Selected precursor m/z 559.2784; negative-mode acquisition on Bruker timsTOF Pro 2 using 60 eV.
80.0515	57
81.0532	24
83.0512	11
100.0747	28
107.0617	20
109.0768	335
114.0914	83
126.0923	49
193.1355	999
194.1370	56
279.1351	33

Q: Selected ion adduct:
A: [2M-H]-
Q: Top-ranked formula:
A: C14H20N2O4
Q: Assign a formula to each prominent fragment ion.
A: 279.1351 C14H19N2O4-; 193.1355 C11H17N2O-; 126.0923 C7H12NO-; 114.0914 C6H12NO-; 80.0515 C5H6N-
Q: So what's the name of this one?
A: 3-(1-pentanoylpiperidin-4-yl)-1,2-oxazole-5-carboxylic acid
Q: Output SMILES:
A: CCCCC(=O)N1CCC(c2cc(C(=O)O)on2)CC1
